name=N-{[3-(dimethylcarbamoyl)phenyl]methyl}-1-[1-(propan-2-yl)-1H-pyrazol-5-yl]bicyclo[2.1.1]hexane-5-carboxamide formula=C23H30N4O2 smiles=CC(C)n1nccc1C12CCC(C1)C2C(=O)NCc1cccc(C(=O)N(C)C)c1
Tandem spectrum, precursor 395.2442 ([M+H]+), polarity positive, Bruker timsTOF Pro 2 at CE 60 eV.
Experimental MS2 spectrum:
77.039 13
81.045 13
91.055 28
106.066 31
119.050 64
133.076 100
134.063 37
147.092 18
